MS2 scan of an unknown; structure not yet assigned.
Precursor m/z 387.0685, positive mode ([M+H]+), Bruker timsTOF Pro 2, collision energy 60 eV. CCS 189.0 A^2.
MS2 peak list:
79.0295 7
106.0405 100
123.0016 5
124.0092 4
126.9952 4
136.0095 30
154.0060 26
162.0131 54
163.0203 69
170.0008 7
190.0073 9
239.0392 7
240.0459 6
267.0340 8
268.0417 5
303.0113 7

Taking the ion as [M+H]+, the neutral mass is 387.0685 - 1.0073 = 386.0612 Da.
213 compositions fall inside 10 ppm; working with C18H15ClN4O2S (+2.1 ppm; RDBE 13).
Here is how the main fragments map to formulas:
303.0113 C13H8ClN4OS+, loss of C5H8O
267.0340 C13H7N4OS+, loss of C5H9ClO
239.0392 C12H7N4S+, loss of C6H9ClO2
190.0073 C8H4N3OS+, loss of C10H12ClNO
170.0008 C7H5ClNO2+, loss of C11H11N3S
154.0060 C7H5ClNO+, loss of C11H11N3OS
79.0295 C4H3N2+, loss of C14H13ClN2O2S
Annotated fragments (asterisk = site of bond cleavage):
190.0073 *C(=O)c1cnc(-c2ncccn2)s1
79.0295 *c1ncccn1
The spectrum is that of 8-chloro-2-ethyl-4-[2-(pyrimidin-2-yl)-1,3-thiazole-5-carbonyl]-3,4-dihydro-2H-1,4-benzoxazine, C18H15ClN4O2S, SMILES CCC1CN(C(=O)c2cnc(-c3ncccn3)s2)c2cccc(Cl)c2O1.
